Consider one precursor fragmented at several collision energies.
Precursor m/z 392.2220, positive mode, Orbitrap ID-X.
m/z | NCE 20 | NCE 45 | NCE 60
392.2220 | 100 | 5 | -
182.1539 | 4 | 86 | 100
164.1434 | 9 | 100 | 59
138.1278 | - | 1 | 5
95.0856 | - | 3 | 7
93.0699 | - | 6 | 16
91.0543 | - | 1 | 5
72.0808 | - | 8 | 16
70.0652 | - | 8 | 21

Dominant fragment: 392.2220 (C25H30NO3+) at low energy, 182.1539 (C11H20NO+) at high energy.
1. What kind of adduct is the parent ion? [M]+
2. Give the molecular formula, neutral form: C25H30NO3+
3. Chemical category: Benzenoids > Benzene and substituted derivatives > Diphenylmethanes
4. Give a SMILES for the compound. O=C(OC1CC2CCC(C1)[N+]21CCCC1)C(O)(c1ccccc1)c1ccccc1
5. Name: Trospium
